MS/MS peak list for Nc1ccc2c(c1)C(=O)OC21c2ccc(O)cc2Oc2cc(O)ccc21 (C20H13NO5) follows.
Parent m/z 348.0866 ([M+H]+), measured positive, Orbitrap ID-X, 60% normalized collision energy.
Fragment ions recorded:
304.098	999	C19H14NO3+
348.088	978	C20H14NO5+
302.082	834	C19H12NO3+
286.087	355	C19H12NO2+
92.049	249	C6H6N+
120.044	238	C7H6NO+
246.092	226
276.103	226	C18H14NO2+
287.071	221	C19H11O3+
231.081	165
274.088	162	C18H12NO2+
248.108	152
110.060	124	C6H8NO+
230.097	119
275.096	86	C18H13NO2+
259.076	86	C18H11O2+
